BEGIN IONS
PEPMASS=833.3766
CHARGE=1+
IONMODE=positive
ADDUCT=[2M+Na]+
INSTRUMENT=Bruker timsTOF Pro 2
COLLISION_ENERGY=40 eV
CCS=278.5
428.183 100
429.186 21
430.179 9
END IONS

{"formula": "C20H28ClN5O2"}
